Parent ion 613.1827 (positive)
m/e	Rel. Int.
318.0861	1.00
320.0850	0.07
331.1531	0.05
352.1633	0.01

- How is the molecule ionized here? [2M+Na]+
- What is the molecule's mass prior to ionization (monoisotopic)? 295.0966
- Assigned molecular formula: C11H16F3N3OS
- Which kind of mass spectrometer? Bruker timsTOF Pro 2
- CE: 20 eV
- CCS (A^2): 245.6
